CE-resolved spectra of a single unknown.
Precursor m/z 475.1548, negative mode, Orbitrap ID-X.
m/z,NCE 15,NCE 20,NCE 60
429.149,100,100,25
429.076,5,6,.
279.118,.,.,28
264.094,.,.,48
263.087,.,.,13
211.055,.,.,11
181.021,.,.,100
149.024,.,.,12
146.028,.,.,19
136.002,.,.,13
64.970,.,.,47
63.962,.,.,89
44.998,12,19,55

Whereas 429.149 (C22H25N2O5S-) is the most intense fragment under gentle conditions, 181.021 (C8H7NO2S-) prevails under harsh ones.
Adduct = [M+HCOO]-
Fragments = 429.149 C22H25N2O5S-, 181.021 C8H7NO2S-, 149.024 C8H5O3-, 146.028 C5H8NO2S-, 64.970 HO2S-, 63.962 O2S-
Formula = C22H26N2O5S
Smiles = COc1ccc(C(=O)N2CCc3cc(S(=O)(=O)NC4CCCC4)ccc32)c(OC)c1
